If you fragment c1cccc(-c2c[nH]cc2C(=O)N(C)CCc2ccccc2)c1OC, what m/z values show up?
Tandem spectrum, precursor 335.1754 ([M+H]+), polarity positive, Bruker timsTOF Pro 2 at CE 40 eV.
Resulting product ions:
77.0390:5[C6H5+] 79.0544:7[C6H7+] 103.0548:7[C8H7+] 105.0707:100[C8H9+] 144.0817:9[C10H10N+] 145.0660:3[C10H9O+] 155.0505:3[C11H7O+] 162.0925:14[C10H12NO+] 172.0765:16[C11H10NO+] 185.0480:75[C11H7NO2+] 200.0712:57[C12H10NO2+]
